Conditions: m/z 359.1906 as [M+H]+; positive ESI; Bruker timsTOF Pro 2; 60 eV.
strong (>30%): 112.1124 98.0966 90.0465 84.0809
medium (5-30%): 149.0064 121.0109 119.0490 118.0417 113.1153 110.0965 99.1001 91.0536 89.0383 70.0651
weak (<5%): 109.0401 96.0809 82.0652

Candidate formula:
C19H26N4OS
Suggested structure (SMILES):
CCN1CCCC1CNC(=O)c1cccc(CSc2nccn2C)c1
